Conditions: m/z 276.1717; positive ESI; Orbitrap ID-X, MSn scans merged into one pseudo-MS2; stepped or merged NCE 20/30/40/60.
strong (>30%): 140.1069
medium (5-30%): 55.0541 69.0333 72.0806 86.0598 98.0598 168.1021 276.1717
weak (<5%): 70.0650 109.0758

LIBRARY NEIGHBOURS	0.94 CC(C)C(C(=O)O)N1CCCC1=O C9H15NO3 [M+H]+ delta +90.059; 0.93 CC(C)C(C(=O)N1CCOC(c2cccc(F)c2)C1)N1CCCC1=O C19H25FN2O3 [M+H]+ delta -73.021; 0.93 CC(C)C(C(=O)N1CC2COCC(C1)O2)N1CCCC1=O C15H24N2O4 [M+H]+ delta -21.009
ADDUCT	[M+H]+
FORMULA	C15H21N3O2
FRAGMENTS	168.1021 C9H14NO2+, 140.1069 C8H14NO+, 86.0598 C4H8NO+
DIAGNOSTIC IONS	72.0806 = valine immonium, 70.0650 = pyrrolinium (proline/pyrrolidine immonium)
SMILES	c1nccc(C)c1NC(=O)C(C(C)C)N1CCCC1=O
